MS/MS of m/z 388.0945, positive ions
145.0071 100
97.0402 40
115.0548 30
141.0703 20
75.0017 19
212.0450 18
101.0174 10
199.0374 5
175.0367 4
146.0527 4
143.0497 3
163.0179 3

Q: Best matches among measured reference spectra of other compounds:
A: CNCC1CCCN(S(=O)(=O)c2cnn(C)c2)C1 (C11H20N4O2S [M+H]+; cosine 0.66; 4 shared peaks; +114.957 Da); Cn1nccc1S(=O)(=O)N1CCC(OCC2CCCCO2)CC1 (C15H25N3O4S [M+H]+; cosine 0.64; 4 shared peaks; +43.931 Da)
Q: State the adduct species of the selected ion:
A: [M+H]+
Q: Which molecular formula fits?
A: C16H16F3N3O3S
Q: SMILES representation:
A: Cn1ccc(S(=O)(=O)N2CC=C(c3cccc(OC(F)(F)F)c3)CC2)n1
Q: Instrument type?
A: Bruker timsTOF Pro 2
Q: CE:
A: 60 eV
Q: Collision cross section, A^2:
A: 264.9
